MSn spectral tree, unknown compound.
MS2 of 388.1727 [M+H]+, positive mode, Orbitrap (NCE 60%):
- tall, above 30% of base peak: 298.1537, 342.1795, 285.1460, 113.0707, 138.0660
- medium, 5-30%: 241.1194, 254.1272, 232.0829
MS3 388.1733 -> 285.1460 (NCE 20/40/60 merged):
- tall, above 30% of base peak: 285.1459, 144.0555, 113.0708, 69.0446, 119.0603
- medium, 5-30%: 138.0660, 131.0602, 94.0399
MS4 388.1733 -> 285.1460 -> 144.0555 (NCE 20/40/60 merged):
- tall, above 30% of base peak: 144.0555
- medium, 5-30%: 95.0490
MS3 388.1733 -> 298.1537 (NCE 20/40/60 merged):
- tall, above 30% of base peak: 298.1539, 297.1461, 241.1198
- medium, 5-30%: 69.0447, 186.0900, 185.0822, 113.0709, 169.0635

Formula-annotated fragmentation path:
C17H22N7O4+ -(C3H5NO3)-> C14H17N6O+
Formula	C17H21N7O4
Smiles	O=[N+]([O-])c1ccc(Nc2nc(N3CCOCC3)nc(N3CCOCC3)n2)cc1
